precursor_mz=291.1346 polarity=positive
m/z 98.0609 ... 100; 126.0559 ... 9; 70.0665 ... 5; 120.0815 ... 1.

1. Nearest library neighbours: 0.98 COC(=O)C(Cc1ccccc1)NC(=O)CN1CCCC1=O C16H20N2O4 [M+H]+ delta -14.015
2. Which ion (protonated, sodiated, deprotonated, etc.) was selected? [M+H]+
3. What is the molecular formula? C15H18N2O4
4. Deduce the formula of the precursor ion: C15H19N2O4+
5. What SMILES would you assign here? O=C(CN1CCCC1=O)NC(Cc1ccccc1)C(=O)O
6. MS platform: Bruker timsTOF Pro 2
7. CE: 40 eV
8. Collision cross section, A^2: 166.1
